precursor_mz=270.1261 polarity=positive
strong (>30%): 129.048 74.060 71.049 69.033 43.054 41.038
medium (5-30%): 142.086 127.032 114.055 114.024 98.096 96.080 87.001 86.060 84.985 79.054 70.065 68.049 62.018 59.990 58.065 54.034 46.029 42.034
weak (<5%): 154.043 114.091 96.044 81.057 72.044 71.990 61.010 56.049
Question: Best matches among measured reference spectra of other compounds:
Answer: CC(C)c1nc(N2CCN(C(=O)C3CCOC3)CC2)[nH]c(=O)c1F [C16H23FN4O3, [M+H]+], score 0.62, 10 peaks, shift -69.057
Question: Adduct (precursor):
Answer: [M+H]+
Question: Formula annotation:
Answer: C12H19N3O2S
Question: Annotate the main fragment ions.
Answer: 129.048 C5H9N2S+; 74.060 C3H8NO+; 71.049 C4H7O+; 43.054 C3H7+; 41.038 C3H5+
Question: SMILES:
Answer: CCN(C(=O)c1nnc(C(C)C)s1)C1CCOC1
Question: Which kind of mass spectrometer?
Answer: Orbitrap ID-X
Question: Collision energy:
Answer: NCE 60
